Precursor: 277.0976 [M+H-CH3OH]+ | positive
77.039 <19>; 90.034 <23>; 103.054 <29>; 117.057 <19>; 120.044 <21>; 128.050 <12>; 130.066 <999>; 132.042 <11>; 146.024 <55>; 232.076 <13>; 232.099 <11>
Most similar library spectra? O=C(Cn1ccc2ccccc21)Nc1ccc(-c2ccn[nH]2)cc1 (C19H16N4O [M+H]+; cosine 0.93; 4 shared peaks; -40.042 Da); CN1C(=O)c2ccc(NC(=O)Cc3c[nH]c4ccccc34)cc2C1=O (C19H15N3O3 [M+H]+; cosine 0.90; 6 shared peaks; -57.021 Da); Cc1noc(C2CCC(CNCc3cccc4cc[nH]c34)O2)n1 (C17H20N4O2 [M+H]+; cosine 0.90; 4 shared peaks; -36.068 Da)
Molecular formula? C18H16N2O3
What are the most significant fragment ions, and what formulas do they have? 146.024 C8H4NO2+, 130.066 C9H8N+
What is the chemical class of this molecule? Benzene and substituted derivatives
Candidate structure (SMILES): COC(=O)c1ccccc1NC(=O)Cc1c[nH]c2ccccc12
Q: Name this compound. methyl 2-[2-(1H-indol-3-yl)acetamido]benzoate
Instrument: Bruker timsTOF Pro 2
Energy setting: 40 eV
CCS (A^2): 160.3
